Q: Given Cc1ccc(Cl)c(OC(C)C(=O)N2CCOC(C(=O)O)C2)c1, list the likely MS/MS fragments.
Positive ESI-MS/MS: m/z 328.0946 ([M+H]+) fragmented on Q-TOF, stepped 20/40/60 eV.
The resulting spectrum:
- 86.061 <0.51>
- 132.067 <0.27>
- 140.071 <0.35>
- 158.082 <0.43>
- 169.042 <1.00>
- 186.077 <0.26>
- 187.085 <0.20>
- 328.095 <0.62>
CCS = 170.8
